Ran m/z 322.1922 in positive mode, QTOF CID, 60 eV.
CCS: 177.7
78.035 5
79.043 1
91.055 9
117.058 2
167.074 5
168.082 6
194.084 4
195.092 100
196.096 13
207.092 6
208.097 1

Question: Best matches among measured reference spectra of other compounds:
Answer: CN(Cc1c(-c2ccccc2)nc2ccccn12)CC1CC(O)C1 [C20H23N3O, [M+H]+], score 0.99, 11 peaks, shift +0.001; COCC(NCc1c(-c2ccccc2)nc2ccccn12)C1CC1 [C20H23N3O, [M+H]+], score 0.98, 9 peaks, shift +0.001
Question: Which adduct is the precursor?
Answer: [M+H]+
Question: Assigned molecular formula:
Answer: C20H23N3O
Question: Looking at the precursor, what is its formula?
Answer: C20H24N3O+
Question: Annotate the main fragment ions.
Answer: 207.092 C14H11N2+; 195.092 C13H11N2+; 194.084 C13H10N2+; 91.055 C7H7+; 78.035 C5H4N+
Question: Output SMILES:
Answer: CN(Cc1c(-c2ccccc2)nc2ccccn12)CC1(CO)CC1
